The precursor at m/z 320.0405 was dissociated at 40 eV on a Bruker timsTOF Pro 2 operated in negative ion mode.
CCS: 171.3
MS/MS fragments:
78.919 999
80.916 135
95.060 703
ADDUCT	[M-H]-
FORMULA	C14H16BrN3O
RDBE	8
SMILES	Cc1cc(C)n(CCNC(=O)c2cccc(Br)c2)n1
